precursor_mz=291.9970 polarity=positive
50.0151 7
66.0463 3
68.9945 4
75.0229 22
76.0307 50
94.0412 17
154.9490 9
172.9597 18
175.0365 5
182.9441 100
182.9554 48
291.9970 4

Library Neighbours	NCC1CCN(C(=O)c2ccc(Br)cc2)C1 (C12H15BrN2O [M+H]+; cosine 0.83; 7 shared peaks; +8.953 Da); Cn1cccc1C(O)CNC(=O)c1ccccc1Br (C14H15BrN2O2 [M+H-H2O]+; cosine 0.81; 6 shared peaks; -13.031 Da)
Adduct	[M+H-H2O]+
Formula	C13H12BrNO3
Smiles	O=C(NCC(O)c1ccoc1)c1ccccc1Br
Instrument	Orbitrap ID-X, MSn scans merged into one pseudo-MS2
Collision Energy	NCE 20/30/40/60 merged
